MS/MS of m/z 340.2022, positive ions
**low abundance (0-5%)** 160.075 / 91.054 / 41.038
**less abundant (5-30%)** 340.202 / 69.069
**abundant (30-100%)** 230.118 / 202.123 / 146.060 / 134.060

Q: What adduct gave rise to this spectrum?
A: [M+H]+
Q: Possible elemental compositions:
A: C20H25N3O2 (+0.7 ppm), C10H23F2N9O2 (+1.9 ppm), C18H30NO3P (-4.1 ppm); 15 CHNOPSFCl formulas within 5 ppm
Q: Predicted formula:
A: C20H25N3O2
Q: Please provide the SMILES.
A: CCC(C)C(C(=O)NCCn1cccc1)N1Cc2ccccc2C1=O
Q: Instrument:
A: Orbitrap ID-X
Q: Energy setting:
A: merged NCE 15/20/60
